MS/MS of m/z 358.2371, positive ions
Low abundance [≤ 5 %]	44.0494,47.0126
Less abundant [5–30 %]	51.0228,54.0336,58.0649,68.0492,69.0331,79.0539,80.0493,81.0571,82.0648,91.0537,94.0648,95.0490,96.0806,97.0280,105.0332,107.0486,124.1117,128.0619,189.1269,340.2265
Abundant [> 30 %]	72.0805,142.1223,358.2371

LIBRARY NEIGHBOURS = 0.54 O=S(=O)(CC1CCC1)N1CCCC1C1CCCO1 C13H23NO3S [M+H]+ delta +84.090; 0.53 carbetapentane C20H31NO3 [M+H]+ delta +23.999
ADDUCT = [M+H]+
FORMULA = C22H31NO3
CLASS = Benzenoids / Benzene and substituted derivatives
SMILES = CCN(CC)CC#CCOC(=O)C(O)(c1ccccc1)C1CCCCC1
NAME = oxybutynin
INSTRUMENT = Orbitrap ID-X, MSn scans merged into one pseudo-MS2
COLLISION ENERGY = merged NCE 20/30/40/60
